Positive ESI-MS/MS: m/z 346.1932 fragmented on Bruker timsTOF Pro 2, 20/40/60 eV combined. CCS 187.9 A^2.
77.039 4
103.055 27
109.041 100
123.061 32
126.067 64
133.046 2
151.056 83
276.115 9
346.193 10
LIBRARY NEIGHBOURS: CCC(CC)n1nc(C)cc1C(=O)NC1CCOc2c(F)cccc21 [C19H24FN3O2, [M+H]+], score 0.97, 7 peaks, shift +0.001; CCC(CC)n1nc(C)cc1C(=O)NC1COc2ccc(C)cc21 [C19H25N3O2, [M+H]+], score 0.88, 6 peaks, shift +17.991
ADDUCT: [M+H]+
FORMULA: C19H24FN3O2
SMILES: CCC(CC)n1nc(C)cc1C(=O)NC1CCOc2ccc(F)cc21
